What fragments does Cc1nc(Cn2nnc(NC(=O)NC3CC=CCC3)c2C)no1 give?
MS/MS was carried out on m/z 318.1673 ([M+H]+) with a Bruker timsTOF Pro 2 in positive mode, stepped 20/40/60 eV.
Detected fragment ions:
mz_array = [81.0704,83.0607,108.0561,125.0825,167.0932,221.0786,238.1052,318.1680]
intensity_array = [0.33,0.79,0.26,0.21,0.27,0.80,0.83,1.00]
CCS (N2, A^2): 182.5
